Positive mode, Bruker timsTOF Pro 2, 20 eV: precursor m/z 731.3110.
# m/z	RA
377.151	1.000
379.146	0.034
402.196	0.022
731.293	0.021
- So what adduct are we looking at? [2M+Na]+
- From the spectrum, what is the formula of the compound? C17H26N2O4S
- Write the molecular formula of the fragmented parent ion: C34H52N4NaO8S2+
